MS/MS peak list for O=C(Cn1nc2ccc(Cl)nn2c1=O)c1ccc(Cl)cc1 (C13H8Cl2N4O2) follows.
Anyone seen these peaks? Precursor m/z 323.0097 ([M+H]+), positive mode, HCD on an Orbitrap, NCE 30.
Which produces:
183.0067/100% 138.9941/65% 166.0052/41% 323.0100/34% 153.0098/27% 252.0092/26% 125.0149/25% 194.0003/21% 155.9956/19% 171.0066/17% 168.0208/9% 304.9993/7% 133.0519/5% 280.0040/3%
